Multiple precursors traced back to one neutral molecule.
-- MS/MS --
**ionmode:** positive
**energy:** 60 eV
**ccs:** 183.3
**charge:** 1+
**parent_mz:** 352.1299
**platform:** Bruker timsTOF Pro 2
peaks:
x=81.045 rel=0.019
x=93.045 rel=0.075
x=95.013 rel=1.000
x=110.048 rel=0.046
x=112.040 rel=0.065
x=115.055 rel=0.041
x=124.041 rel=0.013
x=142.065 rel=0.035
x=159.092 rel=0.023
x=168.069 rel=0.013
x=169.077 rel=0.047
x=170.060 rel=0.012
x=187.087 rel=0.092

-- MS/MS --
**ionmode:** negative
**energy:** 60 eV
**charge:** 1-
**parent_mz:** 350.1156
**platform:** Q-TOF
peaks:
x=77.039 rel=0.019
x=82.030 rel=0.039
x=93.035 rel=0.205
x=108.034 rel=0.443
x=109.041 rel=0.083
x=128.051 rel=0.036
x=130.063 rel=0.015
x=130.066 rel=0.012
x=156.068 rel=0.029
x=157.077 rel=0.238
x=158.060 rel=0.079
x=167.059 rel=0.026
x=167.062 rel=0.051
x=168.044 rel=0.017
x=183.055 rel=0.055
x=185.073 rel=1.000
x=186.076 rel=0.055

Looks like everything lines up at 351.1226 from 352.1299 as [M+H]+; 351.1229 from 350.1156 as [M-H]- neutral.
Anyone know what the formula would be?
C19H17N3O4
Which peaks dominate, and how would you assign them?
from the [M+H]+ precursor, 187.087 C11H11N2O+, 169.077 C11H9N2+, 112.040 C5H6NO2+, 95.013 C5H3O2+, 93.045 C5H5N2+
Report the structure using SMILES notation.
O=C(CCNC(=O)c1ccco1)Nc1cccnc1Oc1ccccc1
